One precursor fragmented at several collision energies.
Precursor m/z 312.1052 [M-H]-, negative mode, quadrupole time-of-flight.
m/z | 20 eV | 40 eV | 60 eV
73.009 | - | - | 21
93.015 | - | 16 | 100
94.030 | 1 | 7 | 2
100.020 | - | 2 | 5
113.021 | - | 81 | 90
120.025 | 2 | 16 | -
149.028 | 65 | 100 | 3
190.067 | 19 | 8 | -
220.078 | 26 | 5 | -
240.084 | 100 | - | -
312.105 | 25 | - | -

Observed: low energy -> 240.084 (C12H12F2NO2-) base peak; high energy -> 93.015 (C6H2F-) base peak.
Q: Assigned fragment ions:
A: 240.084 C12H12F2NO2-; 220.078 C12H11FNO2-; 190.067 C11H9FNO-; 149.028 C8H4FNO-; 120.025 C7H3FN-; 113.021 C6H3F2-; 93.015 C6H2F-
Q: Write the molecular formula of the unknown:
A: C15H17F2NO4
Q: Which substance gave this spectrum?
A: 3-{N-[(2,3-difluorophenyl)methyl]-1-(oxolan-2-yl)formamido}propanoic acid
Q: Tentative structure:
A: O=C(O)CCN(Cc1cccc(F)c1F)C(=O)C1CCCO1
